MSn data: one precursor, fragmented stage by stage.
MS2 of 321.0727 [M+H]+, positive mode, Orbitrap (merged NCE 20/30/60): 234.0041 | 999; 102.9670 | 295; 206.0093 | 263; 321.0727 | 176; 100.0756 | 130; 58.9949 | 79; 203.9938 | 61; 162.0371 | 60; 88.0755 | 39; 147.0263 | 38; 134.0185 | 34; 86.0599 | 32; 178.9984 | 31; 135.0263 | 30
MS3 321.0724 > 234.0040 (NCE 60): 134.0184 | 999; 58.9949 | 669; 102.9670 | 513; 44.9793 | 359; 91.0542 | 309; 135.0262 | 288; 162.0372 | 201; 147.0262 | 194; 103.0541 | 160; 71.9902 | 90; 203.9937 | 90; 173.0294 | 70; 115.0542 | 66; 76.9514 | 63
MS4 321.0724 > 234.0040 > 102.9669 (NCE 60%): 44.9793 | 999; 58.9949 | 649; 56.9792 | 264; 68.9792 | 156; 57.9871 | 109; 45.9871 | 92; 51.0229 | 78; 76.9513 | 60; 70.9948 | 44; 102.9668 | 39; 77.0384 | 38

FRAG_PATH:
C15H17N2O2S2+ -(C4H9NO)-> C11H8NOS2+
- Molecular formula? C15H16N2O2S2
- Annotation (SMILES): O=C(CSc1nc(-c2ccccc2)cs1)N1CCOCC1
